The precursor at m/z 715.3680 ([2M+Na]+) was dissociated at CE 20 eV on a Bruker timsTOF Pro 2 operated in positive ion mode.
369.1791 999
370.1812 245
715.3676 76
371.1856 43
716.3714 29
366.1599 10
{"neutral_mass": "346.1893", "formula": "C19H26N2O4", "precursor_ion": "C38H52N4NaO8+", "fragments": "369.1791 C19H26N2NaO4+"}
